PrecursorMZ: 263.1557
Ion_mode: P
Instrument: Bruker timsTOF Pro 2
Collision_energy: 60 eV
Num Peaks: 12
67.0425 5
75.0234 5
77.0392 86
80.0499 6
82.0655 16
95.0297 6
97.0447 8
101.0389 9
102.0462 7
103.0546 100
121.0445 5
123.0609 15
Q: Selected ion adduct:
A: [M+H]+
Q: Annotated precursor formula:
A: C15H20FN2O+
Q: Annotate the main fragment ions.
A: 123.0609 C8H8F+; 103.0546 C8H7+; 101.0389 C8H5+; 97.0447 C6H6F+; 82.0655 C5H8N+
Q: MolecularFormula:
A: C15H19FN2O
Q: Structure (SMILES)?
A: CC(NC1CC(=O)N(C2CC2)C1)c1cccc(F)c1
